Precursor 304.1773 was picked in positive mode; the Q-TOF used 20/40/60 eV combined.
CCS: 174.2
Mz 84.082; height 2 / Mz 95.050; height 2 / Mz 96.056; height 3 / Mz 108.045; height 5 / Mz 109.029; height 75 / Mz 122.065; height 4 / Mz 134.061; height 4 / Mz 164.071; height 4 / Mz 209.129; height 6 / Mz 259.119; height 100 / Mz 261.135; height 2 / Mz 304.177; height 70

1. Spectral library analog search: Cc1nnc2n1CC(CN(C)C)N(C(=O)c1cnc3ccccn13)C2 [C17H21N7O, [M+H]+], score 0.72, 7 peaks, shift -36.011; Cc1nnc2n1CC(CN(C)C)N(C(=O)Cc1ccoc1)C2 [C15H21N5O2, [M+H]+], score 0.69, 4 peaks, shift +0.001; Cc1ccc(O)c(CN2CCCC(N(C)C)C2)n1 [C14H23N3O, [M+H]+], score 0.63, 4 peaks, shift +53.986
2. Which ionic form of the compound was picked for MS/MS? [M+H]+
3. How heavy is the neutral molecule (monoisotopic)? 303.1695
4. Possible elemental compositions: C15H21N5O2 (+1.6 ppm), C12H25ClF3N3 (+3.7 ppm), C13H26N3O3P (-3.8 ppm), C10H21F4N5O (+5.9 ppm), C12H25N5O2S (-9.5 ppm); 14 CHNOPSFCl formulas within 10 ppm
5. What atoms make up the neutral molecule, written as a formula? C15H21N5O2
6. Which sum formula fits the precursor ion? C15H22N5O2+
7. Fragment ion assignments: 259.119 C13H15N4O2+, 209.129 C11H17N2O2+, 109.029 C6H5O2+
8. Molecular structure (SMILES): c1occ(C)c1C(=O)N1Cc2nnc(C)n2CC1CN(C)C
